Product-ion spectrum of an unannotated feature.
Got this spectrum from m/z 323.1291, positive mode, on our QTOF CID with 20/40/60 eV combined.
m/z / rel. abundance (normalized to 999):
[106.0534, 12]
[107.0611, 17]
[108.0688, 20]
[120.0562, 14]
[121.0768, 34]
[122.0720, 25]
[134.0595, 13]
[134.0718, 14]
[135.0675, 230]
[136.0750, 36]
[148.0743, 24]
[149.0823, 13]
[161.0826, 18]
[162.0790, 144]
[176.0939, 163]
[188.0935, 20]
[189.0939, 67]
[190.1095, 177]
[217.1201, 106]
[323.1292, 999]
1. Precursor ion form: [M+H]+
2. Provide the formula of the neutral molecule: C13H18N6O2S
3. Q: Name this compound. 1-(cyclopropanesulfonyl)-4-{3-methyl-[1,2,4]triazolo[4,3-b]pyridazin-6-yl}piperazine
4. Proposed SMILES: Cc1nnc2ccc(N3CCN(S(=O)(=O)C4CC4)CC3)nn12
